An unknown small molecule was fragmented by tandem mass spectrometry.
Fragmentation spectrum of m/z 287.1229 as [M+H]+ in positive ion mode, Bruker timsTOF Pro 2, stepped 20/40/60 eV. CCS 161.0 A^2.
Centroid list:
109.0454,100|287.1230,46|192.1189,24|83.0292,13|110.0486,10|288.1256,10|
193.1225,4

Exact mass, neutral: 286.1151
What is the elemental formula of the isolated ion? C13H20FN2O2S+
Which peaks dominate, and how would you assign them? 192.1189 C12H15FN+, 109.0454 C7H6F+
Identify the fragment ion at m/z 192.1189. C12H15FN+
Precursor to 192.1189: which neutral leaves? CH5NO2S
Informative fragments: 109.0454 = fluorobenzyl
Write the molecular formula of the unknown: C13H19FN2O2S
IHD? 5
What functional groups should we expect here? tertiary amine; sulfonamide; benzene ring; piperidine; aryl fluoride
Assigned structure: CS(=O)(=O)NC1CCN(Cc2ccccc2F)CC1
Record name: N-{1-[(2-fluorophenyl)methyl]piperidin-4-yl}methanesulfonamide
